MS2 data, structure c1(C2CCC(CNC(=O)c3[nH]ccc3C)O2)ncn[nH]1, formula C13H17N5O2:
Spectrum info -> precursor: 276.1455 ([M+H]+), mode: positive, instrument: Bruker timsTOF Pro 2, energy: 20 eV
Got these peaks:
intense: 169.110 [C7H13N4O+]
moderate: 276.146 [C13H18N5O2+] 195.089 [C8H11N4O2+] 152.083 [C7H10N3O+]
faint: 108.046 [C6H6NO+] 151.099 [C7H11N4+]
CCS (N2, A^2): 164.0
